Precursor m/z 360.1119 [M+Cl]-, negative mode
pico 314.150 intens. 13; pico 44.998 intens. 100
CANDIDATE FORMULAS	C10H20F5N3O3 (0.0 ppm), C18H19N3O3 (-0.4 ppm), C13H19F4N3O2 (+3.6 ppm), C18H22ClF2N (+5.0 ppm); 19 CHNOPSFCl formulas within 5 ppm
FORMULA	C18H19N3O3
PRECURSOR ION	C18H19ClN3O3-
SMILES	O=C(NCc1ccccn1)C1COCC(=O)N1Cc1ccccc1
INSTRUMENT	Orbitrap ID-X
COLLISION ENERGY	stepped or merged NCE 15/20/60
